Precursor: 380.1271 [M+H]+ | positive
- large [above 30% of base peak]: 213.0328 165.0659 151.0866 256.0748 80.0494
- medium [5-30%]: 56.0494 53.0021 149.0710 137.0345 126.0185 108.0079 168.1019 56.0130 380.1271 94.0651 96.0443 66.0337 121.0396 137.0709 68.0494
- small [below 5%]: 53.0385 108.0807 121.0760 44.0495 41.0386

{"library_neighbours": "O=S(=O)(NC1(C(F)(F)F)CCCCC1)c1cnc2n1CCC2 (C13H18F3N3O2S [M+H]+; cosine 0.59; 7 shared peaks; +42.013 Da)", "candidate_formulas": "C17H21N3O5S (-1.0 ppm), C11H24Cl2FN5O4 (+2.3 ppm), C10H27ClN5O4PS (-3.1 ppm), C17H19ClFN5O2 (-3.4 ppm), C11H27Cl2N5O3S (-3.5 ppm); 61 CHNOPSFCl formulas within 5 ppm", "formula": "C17H21N3O5S", "smiles": "COc1ccccc1OCCNS(=O)(=O)c1cc2n(c1)CCCNC2=O", "instrument": "Orbitrap ID-X, MSn scans merged into one pseudo-MS2", "collision_energy": "stepped or merged NCE 20/30/40/60"}
